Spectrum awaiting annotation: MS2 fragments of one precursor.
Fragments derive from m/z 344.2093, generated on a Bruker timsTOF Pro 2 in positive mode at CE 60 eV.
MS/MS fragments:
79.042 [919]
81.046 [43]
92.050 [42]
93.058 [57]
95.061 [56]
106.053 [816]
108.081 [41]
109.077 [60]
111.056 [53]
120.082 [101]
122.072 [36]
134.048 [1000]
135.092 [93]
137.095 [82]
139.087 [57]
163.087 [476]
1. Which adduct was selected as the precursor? [M+H]+
2. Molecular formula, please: C18H25N5O2
3. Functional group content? urea, pyridine, morpholine, pyrazole
4. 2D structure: CCC(NC(=O)N1CCOC(c2cnn(CC)c2)C1)c1ccncc1
5. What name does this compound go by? 2-(1-ethyl-1H-pyrazol-4-yl)-N-[1-(pyridin-4-yl)propyl]morpholine-4-carboxamide
